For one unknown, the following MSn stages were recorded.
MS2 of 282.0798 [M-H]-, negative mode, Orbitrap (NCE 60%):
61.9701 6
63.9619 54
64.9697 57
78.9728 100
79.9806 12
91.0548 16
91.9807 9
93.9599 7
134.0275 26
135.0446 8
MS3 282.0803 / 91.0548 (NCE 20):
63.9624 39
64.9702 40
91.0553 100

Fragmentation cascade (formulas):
C13H16NO4S-, minus C6H9NO4S gives C7H7-
Assigned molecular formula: C13H17NO4S. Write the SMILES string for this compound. O=C(O)c1cccc(CCNS(=O)(=O)CC2CC2)c1.
